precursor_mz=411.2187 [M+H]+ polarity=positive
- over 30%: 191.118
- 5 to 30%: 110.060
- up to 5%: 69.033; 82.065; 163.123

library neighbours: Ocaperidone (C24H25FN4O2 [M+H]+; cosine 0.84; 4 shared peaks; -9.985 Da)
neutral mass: 410.2118
candidate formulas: C23H27FN4O2 (-0.9 ppm), C18H28ClFN8 (+1.2 ppm), C14H30N6O8 (-2.7 ppm), C19H36Cl2N2O3 (+2.7 ppm), C11H30F3N8O3P (-4.0 ppm); 41 CHNOPSFCl formulas within 5 ppm
formula: C23H27FN4O2
precursor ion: C23H28FN4O2+
class: Organoheterocyclic compounds > Pyridopyrimidines
smiles: Cc1nc2n(c(=O)c1CCN1CCC(c3noc4cc(F)ccc34)CC1)CCCC2
name: risperidone
instrument: Orbitrap ID-X
collision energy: 60% (normalized)
